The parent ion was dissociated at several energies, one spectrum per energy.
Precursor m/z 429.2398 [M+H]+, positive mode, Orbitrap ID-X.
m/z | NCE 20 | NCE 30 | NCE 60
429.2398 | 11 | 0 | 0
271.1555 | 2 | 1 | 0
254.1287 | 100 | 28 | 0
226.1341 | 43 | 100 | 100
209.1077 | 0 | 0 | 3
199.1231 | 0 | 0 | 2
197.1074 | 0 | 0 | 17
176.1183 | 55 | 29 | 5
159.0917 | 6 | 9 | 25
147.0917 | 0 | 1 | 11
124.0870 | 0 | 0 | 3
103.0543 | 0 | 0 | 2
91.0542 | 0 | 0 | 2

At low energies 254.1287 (C15H16N3O+) dominates the spectrum; 226.1341 (C14H16N3+) does so at high energies.
{"fragments": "254.1287 C15H16N3O+; 226.1341 C14H16N3+; 197.1074 C13H13N2+; 176.1183 C10H14N3+; 159.0917 C10H11N2+; 147.0917 C9H11N2+", "formula": "C25H28N6O", "class": "Carboxylic acids and derivatives / Amino acids, peptides, and analogues", "smiles": "Cc1cc(C)nc(NC(Cc2ccccc2)C(=O)NCCc2nc3ccccc3n2C)n1"}
